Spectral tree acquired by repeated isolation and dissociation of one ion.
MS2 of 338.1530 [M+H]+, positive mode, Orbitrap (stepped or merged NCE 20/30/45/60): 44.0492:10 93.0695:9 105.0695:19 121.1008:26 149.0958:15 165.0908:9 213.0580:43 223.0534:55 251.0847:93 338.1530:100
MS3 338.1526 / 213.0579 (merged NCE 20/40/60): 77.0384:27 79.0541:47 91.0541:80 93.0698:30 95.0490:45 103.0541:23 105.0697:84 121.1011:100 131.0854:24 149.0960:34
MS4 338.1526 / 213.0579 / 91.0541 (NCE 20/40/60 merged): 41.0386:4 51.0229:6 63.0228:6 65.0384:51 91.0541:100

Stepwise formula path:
C16H24N3O3S+, minus C6H11N3 gives C10H13O3S+, minus C3H6O3S gives C7H7+
- Assigned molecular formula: C16H23N3O3S
- Compound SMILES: CCOc1ccc(S(=O)(=O)NCCCn2ccnc2)c(C)c1C
